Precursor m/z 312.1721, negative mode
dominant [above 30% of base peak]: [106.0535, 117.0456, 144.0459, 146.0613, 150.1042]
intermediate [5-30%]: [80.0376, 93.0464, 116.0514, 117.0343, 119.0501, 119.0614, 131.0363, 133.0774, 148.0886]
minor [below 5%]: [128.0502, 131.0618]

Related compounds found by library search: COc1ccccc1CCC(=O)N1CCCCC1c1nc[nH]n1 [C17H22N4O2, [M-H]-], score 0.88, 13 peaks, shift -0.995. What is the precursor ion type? [M-H]-. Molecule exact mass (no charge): 313.1790. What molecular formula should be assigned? C18H23N3O2. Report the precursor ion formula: C18H22N3O2-. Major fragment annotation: 150.1042 C8H12N3-, 144.0459 C9H6NO-, 106.0535 C6H6N2-. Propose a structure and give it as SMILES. c1ccc(OC)c(CCC(=O)N2CCCCC2c2ncc[nH]2)c1. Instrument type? Bruker timsTOF Pro 2. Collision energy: 60 eV. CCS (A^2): 176.3.
